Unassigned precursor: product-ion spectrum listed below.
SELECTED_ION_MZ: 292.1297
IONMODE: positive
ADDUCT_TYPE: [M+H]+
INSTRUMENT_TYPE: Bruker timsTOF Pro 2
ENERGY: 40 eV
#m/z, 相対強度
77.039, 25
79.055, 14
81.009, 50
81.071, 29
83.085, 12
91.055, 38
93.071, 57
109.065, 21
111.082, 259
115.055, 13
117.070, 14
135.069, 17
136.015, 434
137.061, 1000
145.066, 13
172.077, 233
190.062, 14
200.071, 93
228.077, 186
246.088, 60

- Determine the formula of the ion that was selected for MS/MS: C14H18N3O4+
- Elemental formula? C14H17N3O4
- Rings/DBs: 8
- SMILES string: Cc1cc(C(=O)Nc2cc(C(=O)OCC)n[nH]2)oc1CC
